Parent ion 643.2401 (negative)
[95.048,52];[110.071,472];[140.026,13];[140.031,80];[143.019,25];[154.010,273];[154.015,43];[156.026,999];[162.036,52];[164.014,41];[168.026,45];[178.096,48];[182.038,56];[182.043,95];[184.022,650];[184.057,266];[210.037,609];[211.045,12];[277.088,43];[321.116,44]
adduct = [2M-H]-
formula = C15H16F2N4O2
smiles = Cc1cc(NC(=O)CN2CCOc3cc(F)c(F)cc32)n(C)n1
instrument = Bruker timsTOF Pro 2
collision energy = 60 eV
ccs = 238.7
